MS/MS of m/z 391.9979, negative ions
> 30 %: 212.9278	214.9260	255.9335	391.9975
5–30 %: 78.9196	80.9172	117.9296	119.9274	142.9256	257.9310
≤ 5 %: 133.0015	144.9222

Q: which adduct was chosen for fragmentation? [M-H]-
If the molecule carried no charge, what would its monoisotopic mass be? 393.0048
Deduce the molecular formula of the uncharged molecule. C12H11BrF3N5O2
Any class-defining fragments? 78.9196 = bromide
Which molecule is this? 4-bromo-N-{1-[(3-methyl-1,2,4-oxadiazol-5-yl)methyl]cyclopropyl}-5-(trifluoromethyl)-1H-pyrazole-3-carboxamide
Structure, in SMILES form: Cc1noc(CC2(NC(=O)c3n[nH]c(C(F)(F)F)c3Br)CC2)n1
Which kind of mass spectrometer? Bruker timsTOF Pro 2
CE: stepped 20/40/60 eV
CCS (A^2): 177.9
